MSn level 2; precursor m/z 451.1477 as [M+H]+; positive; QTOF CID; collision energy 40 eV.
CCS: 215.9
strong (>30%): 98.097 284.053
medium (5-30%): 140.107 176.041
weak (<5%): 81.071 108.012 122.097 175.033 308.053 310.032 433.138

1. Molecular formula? C20H26N4O4S2
2. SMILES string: CC(=O)NC1(C(=O)Nc2nc(-c3ccc(S(=O)(=O)N(C)C)cc3)cs2)CCCCC1
